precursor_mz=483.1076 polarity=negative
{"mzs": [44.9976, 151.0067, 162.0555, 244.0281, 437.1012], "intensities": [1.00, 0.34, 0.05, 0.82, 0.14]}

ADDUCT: [M+HCOO]-
FORMULA: C22H19ClN4O4
FRAGMENTS: 437.1012 C22H18ClN4O4-, 244.0281 C12H7ClN3O-, 162.0555 C9H8NO2-
GROUPS: amide, methoxy, aniline nitrogen, benzene ring, pyridine, aryl chloride
SMILES: COc1cc(CNc2ccc(Cl)c(-c3nc4ncccc4o3)c2)ccc1OCC(N)=O
INSTRUMENT: Orbitrap ID-X, MSn scans merged into one pseudo-MS2
COLLISION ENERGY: merged NCE 15/20/40/60
